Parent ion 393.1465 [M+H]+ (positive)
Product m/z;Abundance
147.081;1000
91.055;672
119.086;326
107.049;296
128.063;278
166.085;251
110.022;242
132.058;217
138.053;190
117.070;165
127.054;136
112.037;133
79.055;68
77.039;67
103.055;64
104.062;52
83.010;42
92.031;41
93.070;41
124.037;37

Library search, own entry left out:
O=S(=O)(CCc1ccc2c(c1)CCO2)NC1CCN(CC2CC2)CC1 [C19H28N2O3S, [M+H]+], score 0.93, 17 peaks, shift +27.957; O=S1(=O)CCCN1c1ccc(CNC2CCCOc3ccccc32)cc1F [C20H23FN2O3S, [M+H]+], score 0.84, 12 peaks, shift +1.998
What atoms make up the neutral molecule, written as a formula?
C17H23F3N2O3S
What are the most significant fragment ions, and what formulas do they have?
166.085 C7H11F3N+, 147.081 C10H11O+, 138.053 C5H7F3N+, 119.086 C9H11+, 117.070 C9H9+, 110.022 C3H3F3N+, 107.049 C7H7O+, 91.055 C7H7+
Which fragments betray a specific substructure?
107.049 = hydroxybenzyl; 91.055 = benzyl/tropylium; 77.039 = phenyl
Structure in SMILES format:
O=S(=O)(CCc1ccc2c(c1)CCO2)NC1CCN(CC(F)(F)F)CC1
Instrument:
Bruker timsTOF Pro 2
Energy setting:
60 eV
Collision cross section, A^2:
181.5
